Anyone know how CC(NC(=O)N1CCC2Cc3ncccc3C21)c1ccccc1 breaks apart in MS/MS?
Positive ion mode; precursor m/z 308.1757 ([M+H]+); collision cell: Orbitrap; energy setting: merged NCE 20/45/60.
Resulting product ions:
ProductMz intensity annotation
 144.0805       100  C10H10N+
 308.1756        97 C19H22N3O+
 132.0805        10   C9H10N+
 105.0695        10     C8H9+
 161.1071         8 C10H13N2+
 187.0865         4 C11H11N2O+
 143.0726         4   C10H9N+
 189.1022         3 C11H13N2O+
